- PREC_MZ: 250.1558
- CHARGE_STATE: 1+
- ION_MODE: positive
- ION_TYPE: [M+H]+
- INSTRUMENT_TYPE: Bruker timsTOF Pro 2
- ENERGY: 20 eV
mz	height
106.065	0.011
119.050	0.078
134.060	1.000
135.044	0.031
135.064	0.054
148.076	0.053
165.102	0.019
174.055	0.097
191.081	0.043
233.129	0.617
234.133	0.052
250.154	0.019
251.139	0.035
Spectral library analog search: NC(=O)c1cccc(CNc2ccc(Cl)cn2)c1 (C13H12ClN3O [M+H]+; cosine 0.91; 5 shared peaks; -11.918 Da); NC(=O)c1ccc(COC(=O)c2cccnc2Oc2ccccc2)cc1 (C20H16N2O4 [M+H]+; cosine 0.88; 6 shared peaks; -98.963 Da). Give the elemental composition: C13H19N3O2. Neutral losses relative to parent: H3N (ammonia) to 233.129. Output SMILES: c1ccc(C(N)=O)cc1CN(C)C(=O)NC(C)C.
